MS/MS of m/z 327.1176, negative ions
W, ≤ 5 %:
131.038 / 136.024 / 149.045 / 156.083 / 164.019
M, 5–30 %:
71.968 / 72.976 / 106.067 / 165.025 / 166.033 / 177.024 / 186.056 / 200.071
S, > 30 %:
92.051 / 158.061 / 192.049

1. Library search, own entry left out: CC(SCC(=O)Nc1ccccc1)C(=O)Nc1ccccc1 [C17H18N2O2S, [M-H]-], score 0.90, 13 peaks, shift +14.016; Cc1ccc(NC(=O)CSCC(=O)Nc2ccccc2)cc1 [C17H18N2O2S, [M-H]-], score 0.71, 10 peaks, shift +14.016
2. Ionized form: [M-H]-
3. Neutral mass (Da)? 328.1245
4. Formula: C18H20N2O2S
5. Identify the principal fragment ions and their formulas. 192.049 C10H10NOS-, 166.033 C8H8NOS-, 165.025 C8H7NOS-, 136.024 C7H6NS-, 106.067 C7H8N-, 92.051 C6H6N-, 72.976 C2HOS-, 71.968 C2OS-
6. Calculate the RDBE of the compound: 10
7. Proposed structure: Cc1ccccc1NC(=O)C(C)SCC(=O)Nc1ccccc1
8. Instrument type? Bruker timsTOF Pro 2
9. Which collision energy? 40 eV
10. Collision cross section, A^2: 177.8
